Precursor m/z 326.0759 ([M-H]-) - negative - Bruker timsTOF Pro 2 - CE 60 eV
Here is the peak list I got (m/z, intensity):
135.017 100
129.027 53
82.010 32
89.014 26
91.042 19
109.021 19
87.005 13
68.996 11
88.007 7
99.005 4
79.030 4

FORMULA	C14H12F3N3O3
NAME	methyl 3-{2-[3-(trifluoromethyl)-1H-pyrazol-1-yl]acetamido}benzoate
SMILES	COC(=O)c1cccc(NC(=O)Cn2ccc(C(F)(F)F)n2)c1
